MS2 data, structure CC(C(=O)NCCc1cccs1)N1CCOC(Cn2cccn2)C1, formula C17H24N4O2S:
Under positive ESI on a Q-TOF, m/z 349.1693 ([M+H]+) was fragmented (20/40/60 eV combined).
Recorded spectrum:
(70.0652,0.035) (C4H8N+),
(80.0496,0.038) (C5H6N+),
(82.0650,0.043) (C5H8N+),
(107.0606,0.258) (C6H7N2+),
(125.0714,0.110) (C6H9N2O+),
(126.0918,0.276) (C7H12NO+),
(194.1297,1.000) (C10H16N3O+),
(349.1700,0.656) (C17H25N4O2S+)
Collision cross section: 178.7
